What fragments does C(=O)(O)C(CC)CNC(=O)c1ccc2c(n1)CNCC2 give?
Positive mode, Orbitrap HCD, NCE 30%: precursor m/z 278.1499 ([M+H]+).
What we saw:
(55.0540,61) <C4H7+>, (83.0487,100) <C5H7O+>, (105.0695,6), (151.0862,15), (160.0865,7) <C9H10N3+>, (179.0812,29) <C9H11N2O2+>, (190.0972,53) <C10H12N3O+>, (260.1391,14) <C14H18N3O2+>
